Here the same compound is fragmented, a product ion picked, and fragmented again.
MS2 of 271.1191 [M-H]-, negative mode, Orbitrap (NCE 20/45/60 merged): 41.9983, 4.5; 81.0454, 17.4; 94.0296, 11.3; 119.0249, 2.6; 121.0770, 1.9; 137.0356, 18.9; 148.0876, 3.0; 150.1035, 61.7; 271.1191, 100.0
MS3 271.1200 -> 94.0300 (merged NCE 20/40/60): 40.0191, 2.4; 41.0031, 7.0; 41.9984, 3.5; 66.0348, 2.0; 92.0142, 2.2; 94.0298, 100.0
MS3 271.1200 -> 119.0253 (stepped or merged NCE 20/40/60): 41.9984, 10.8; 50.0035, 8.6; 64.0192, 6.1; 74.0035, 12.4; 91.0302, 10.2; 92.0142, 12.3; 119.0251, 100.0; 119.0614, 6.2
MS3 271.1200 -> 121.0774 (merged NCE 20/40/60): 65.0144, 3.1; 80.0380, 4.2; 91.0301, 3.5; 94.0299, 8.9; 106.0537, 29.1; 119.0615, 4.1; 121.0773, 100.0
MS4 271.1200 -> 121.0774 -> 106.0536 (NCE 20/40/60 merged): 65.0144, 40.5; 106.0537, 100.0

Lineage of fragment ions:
C14H15N4O2- -(C9H11N3O)-> C5H4NO-
C14H15N4O2- -(C8H12N2O)-> C6H3N2O-
C14H15N4O2- -(C7H6N2O2)-> C7H9N2- -(CH3)-> C6H6N2-
Best-fit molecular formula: C14H16N4O2. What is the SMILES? O=C(c1ccc[nH]c1=O)N1CCCC(c2ccn[nH]2)C1.
